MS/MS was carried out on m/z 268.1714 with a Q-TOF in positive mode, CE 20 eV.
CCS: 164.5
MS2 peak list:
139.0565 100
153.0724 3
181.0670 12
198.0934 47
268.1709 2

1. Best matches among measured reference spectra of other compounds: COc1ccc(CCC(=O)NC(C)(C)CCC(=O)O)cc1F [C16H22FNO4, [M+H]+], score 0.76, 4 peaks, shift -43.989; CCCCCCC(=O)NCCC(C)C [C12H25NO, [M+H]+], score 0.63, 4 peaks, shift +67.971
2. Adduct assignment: [M+H]+
3. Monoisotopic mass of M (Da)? 267.1635
4. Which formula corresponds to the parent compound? C15H22FNO2
5. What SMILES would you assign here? CCC(C)(C)NC(=O)CCc1ccc(OC)c(F)c1
